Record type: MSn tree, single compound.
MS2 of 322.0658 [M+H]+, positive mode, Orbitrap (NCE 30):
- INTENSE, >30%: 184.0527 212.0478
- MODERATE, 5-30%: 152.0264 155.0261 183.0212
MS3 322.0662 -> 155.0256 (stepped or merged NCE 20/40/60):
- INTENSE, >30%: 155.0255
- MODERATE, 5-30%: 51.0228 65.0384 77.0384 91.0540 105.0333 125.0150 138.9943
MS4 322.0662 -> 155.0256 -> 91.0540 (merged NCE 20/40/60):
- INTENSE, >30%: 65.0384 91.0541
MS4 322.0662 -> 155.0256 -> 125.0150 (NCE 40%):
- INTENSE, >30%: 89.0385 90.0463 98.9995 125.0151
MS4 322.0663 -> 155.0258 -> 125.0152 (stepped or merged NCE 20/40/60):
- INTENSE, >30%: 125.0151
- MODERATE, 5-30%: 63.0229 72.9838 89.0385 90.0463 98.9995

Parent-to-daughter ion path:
C16H17ClNO2S+ -(C8H9NOS)-> C8H8ClO+ -(CHClO)-> C7H7+
C16H17ClNO2S+ -(C8H9NOS)-> C8H8ClO+ -(CH2O)-> C7H6Cl+
C16H17ClNO2S+ -(C8H9NOS)-> C8H8ClO+ -(CH2O)-> C7H6Cl+
formula	C16H16ClNO2S
class	Organic acids and derivatives > Carboxylic acids and derivatives > Amino acids, peptides, and analogues
smiles	COC(=O)C(c1ccccc1Cl)N1CCc2sccc2C1
name	clopidogrel
